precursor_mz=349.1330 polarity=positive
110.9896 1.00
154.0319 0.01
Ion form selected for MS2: [M+H]+
MONOISOTOPIC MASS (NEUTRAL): 348.1256
Which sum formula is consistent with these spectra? C16H20N4O3S
Q: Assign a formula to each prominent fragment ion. 110.9896 C5H3OS+
How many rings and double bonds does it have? 9
Functional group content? amide; piperidine; thiophene
Elucidated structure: Cc1noc(C2CCN(C(=O)CN(C)C(=O)c3cccs3)CC2)n1
Instrument: Orbitrap ID-X
Which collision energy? NCE 60%
